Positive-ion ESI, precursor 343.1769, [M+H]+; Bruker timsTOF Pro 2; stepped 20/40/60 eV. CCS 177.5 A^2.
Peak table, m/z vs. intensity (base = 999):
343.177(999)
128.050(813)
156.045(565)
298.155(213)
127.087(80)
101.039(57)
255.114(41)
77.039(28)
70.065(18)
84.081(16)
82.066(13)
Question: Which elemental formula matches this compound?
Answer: C18H22N4O3
Question: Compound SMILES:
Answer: CN(CC(N)=O)CC1CN(C(=O)c2cncc3ccccc23)CCO1
